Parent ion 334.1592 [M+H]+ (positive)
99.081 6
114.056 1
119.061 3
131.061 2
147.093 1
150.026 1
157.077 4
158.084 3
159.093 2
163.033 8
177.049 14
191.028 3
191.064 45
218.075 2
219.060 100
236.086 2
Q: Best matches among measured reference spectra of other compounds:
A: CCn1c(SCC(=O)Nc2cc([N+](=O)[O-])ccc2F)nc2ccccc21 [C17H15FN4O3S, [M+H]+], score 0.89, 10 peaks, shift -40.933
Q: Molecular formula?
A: C17H23N3O2S
Q: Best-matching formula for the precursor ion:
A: C17H24N3O2S+
Q: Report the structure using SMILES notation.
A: CCn1c(SCC(=O)NC2(C)CCCOC2)nc2ccccc21
Q: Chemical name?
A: 2-[(1-ethyl-1H-1,3-benzodiazol-2-yl)sulfanyl]-N-(3-methyloxan-3-yl)acetamide
Q: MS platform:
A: Bruker timsTOF Pro 2
Q: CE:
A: 40 eV
Q: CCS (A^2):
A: 181.8
